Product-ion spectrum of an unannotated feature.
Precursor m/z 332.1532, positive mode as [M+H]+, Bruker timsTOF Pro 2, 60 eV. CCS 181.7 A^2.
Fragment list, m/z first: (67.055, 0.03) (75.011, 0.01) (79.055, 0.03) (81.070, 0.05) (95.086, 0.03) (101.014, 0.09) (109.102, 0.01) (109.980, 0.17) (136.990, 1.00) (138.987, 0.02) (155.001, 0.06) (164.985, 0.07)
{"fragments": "164.985 C7H2ClN2O+, 155.001 C6H4ClN2O+, 136.990 C6H2ClN2+, 109.980 C5HClN+, 101.014 C6HN2+", "formula": "C18H22ClN3O", "groups": "amide, nitrile, pyridine, aryl chloride", "smiles": "N#Cc1cnc(C(=O)N2CCCC3(CCCCC3)CC2)c(Cl)c1", "name": "6-{9-azaspiro[5.6]dodecane-9-carbonyl}-5-chloropyridine-3-carbonitrile"}
